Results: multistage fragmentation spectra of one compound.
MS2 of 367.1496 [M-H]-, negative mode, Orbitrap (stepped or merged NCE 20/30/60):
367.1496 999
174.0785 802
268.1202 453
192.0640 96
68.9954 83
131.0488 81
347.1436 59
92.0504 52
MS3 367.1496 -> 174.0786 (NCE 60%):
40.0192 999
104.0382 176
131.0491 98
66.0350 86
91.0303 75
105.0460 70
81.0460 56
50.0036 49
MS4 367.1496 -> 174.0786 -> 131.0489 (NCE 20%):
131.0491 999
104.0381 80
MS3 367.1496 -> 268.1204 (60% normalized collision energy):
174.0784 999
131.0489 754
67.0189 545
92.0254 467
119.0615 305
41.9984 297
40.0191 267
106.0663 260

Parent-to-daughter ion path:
C16H18F3N6O- -(C8H10F3NO)-> C8H8N5- -(CH3N2)-> C7H5N3-
C16H18F3N6O- -(C2H4F3N)-> C14H14N5O-
Give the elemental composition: C16H19F3N6O
Identify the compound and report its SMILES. Cn1nccc1-c1ccc(N2CCC(C(=O)NCC(F)(F)F)CC2)nn1
